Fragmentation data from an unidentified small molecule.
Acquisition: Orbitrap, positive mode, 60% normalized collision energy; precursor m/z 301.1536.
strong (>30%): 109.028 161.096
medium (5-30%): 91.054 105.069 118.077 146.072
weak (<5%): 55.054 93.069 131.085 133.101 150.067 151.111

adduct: [M+H]+
formula: C17H20N2O3
smiles: Cc1occc1C(=O)NNC(=O)c1ccc(C(C)(C)C)cc1
